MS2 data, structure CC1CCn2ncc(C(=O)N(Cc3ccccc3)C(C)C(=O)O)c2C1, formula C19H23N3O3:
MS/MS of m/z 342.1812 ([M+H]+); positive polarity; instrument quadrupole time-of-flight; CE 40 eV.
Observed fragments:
S (30-100%) at m/z 163.087 [C9H11N2O+].
M (5-30%) at m/z 91.055 [C7H7+] 121.040 [C6H5N2O+].
W (0-5%) at m/z 137.108 [C8H13N2+] 181.098 270.161 [C16H20N3O+].
Ion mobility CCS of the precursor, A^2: 182.7
